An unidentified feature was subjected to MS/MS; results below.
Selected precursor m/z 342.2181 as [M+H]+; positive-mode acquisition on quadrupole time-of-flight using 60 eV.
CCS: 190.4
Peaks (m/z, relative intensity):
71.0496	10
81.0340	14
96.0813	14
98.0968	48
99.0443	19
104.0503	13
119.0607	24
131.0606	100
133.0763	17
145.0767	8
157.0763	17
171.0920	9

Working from [M+H]+: M = 342.2181 - 1.0073 = 341.2108 Da.
Mass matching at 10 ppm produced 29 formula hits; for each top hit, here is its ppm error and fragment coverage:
C13H27N9S -0.6 ppm, 72%
C20H27N3O2 +1.5 ppm, 96%
C13H24FN9O +6.0 ppm, 80%
C16H23N9 +9.3 ppm, 81%
Evidence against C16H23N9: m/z 99.0443 is matched only by C5H7O2+ from C20H27N3O2.
Chosen: C20H27N3O2. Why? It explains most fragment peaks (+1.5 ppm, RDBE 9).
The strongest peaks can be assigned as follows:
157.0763 C10H9N2+, loss of C10H19NO2
133.0763 C8H9N2+, loss of C12H19NO2
131.0606 C8H7N2+, loss of C12H21NO2
119.0607 C7H7N2+, loss of C13H21NO2
104.0503 C7H6N+, loss of C13H22N2O2
99.0443 C5H7O2+, loss of C15H21N3
98.0968 C6H12N+, loss of C14H16N2O2
96.0813 C6H10N+, loss of C14H18N2O2
81.0340 C5H5O+, loss of C15H23N3O
Fragment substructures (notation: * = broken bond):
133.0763 *Cn1cnc2ccccc21
131.0606 *Cn1cnc2ccccc21
119.0607 *n1cnc2ccccc21
99.0443 *OC1CC(C(*)=O)C1
Hit: 1-{[1-(3-ethoxycyclobutanecarbonyl)piperidin-3-yl]methyl}-1H-1,3-benzodiazole, C20H27N3O2, CCOC1CC(C(=O)N2CCCC(Cn3cnc4ccccc43)C2)C1
Stereochemistry: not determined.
